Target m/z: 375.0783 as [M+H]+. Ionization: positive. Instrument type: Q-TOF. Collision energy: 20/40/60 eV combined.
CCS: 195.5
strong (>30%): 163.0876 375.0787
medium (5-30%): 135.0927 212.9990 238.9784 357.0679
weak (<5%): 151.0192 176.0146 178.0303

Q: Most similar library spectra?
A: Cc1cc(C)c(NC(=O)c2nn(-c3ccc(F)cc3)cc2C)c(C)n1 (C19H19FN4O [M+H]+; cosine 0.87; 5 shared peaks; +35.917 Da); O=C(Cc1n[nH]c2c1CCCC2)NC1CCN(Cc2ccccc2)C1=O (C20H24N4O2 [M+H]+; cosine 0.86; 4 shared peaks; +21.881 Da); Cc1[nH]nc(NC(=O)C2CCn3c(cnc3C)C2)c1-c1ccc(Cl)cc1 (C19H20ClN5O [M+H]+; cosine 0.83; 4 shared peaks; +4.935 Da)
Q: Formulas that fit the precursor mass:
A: C12H13F2N6O4P (+1.7 ppm), C18H16Cl2N4O (+2.4 ppm), C16H17F3N2OS2 (-6.5 ppm), C19H19O4PS (-8.4 ppm), C18H21Cl2FOS (+9.6 ppm); 173 CHNOPSFCl formulas within 10 ppm
Q: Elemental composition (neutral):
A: C18H16Cl2N4O
Q: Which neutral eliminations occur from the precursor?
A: H2O (water) to 357.0679
Q: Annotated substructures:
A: amide; benzene ring; pyridine; pyrazole; aryl chloride
Q: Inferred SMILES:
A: Cc1cc(C)c(NC(=O)c2ccn(-c3ccc(Cl)c(Cl)c3)n2)c(C)n1
